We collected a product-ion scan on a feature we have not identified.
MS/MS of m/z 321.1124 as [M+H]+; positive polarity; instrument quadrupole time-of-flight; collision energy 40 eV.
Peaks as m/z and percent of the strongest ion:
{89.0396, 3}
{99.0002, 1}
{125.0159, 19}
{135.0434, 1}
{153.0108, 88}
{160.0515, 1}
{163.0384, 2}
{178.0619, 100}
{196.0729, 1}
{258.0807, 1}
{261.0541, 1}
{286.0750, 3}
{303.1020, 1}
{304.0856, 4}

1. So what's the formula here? C15H17ClN4O2
2. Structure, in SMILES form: Cc1ccc(C(=O)Nc2c(C(C)C)n[nH]c2C(N)=O)c(Cl)c1
